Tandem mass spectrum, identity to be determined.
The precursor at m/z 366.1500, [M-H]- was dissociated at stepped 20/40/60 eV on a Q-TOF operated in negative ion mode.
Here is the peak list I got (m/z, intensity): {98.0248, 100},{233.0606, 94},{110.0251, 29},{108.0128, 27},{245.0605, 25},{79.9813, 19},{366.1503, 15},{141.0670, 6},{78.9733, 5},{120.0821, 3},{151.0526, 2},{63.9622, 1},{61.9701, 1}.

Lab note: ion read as [M-H]-, so M = 366.1500 + 1.0073 = 367.1573 Da.
Accurate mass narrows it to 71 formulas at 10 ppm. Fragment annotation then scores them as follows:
C16H23FN5O2P -0.2 ppm, 82%
C14H26FN3O5S -1.2 ppm, 99%
C15H19F2N7O2 +1.2 ppm, 91%
C17H25N3O4S +1.9 ppm, 99%
Tied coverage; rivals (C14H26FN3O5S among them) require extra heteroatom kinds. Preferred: C17H25N3O4S, +1.9 ppm, RDBE 7.
Annotated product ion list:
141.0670 C6H9N2O2-, loss of C11H15NO2S
120.0821 C8H10N-, loss of C9H14N2O4S
110.0251 C5H4NO2-, loss of C12H20N2O2S
108.0128 C2H6NO2S-, loss of C15H18N2O2
98.0248 C4H4NO2-, loss of C13H20N2O2S
79.9813 H2NO2S-, loss of C17H22N2O2
78.9733 HNO2S-, loss of C17H23N2O2
Substructures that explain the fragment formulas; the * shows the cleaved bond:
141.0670 *CNC(=O)C1CC(=O)N(*)C1
120.0821 *N(*)c1cccc(C)c1C
110.0251 *C(=O)C1CC(=O)N(*)C1
108.0128 *NS(=O)(=O)CC
Note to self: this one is CCS(=O)(=O)NCCNC(=O)C1CC(=O)N(c2cccc(C)c2C)C1, C17H25N3O4S.
